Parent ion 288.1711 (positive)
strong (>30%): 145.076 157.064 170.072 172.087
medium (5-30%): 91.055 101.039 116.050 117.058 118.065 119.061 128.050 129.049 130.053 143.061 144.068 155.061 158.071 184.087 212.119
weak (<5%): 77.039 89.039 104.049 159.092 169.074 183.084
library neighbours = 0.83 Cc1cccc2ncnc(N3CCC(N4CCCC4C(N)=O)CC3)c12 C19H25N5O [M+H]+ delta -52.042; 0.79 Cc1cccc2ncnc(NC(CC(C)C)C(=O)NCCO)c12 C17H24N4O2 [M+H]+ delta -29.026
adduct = [M+H]+
neutral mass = 287.1634
candidate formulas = C9H21N9S (-0.8 ppm), C16H21N3O2 (+1.6 ppm), C15H26ClNO2 (-4.8 ppm); 13 CHNOPSFCl formulas within 10 ppm
formula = C16H21N3O2
fragments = 172.087 C10H10N3+; 170.072 C10H8N3+; 155.061 C10H7N2+; 145.076 C9H9N2+; 128.050 C9H6N+
diagnostic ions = 77.039 = phenyl
groups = alcohol, benzene ring, piperidine, pyrimidine
smiles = c12c(C)cccc1ncnc2N1CCC(OCCO)CC1
instrument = Bruker timsTOF Pro 2
collision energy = 60 eV
ccs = 168.8
